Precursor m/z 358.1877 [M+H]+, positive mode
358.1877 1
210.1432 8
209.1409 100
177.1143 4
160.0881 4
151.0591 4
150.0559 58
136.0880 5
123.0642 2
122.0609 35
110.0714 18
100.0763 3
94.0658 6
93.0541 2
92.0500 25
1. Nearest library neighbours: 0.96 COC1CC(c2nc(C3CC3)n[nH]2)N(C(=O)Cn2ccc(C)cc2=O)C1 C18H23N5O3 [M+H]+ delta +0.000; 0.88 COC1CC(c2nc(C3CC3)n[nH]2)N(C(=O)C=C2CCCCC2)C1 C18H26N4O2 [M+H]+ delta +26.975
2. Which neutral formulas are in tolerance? C18H23N5O3 (+0.9 ppm), C15H32FNO3S2 (-1.0 ppm), C13H21F2N9O (-9.2 ppm); 46 CHNOPSFCl formulas within 10 ppm
3. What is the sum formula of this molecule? C18H23N5O3
4. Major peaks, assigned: 209.1409 C10H17N4O+, 150.0559 C8H8NO2+, 122.0609 C7H8NO+, 110.0714 C5H8N3+, 92.0500 C6H6N+
5. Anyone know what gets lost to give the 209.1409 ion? C8H7NO2
6. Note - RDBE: 10
7. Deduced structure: COC1CC(c2nc(C3CC3)n[nH]2)N(C(=O)Cn2cccc(C)c2=O)C1
8. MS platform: Bruker timsTOF Pro 2
9. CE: stepped 20/40/60 eV
10. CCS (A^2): 181.7
